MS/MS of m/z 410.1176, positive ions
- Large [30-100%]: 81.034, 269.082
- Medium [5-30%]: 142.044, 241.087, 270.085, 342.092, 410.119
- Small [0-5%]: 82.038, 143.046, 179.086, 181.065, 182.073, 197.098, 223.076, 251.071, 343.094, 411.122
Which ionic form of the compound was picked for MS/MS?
[M+H]+
Formula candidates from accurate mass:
C14H24F4NO4PS (+0.8 ppm), C21H19N3O4S (+1.7 ppm), C14H23ClF3NO7 (-2.9 ppm), C14H22ClFN5O4P (+5.2 ppm); 186 CHNOPSFCl formulas within 10 ppm
What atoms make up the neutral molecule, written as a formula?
C21H19N3O4S
Give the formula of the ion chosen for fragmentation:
C21H20N3O4S+
What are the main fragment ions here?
342.092 C17H16N3O3S+, 142.044 C5H8N3S+, 81.034 C5H5O+
SMILES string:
Cc1c(O)ccc2c(CSc3nnc(C4CC4)n3Cc3ccco3)cc(=O)oc12
Instrument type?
Bruker timsTOF Pro 2
CE:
stepped 20/40/60 eV
Collision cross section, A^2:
187.7
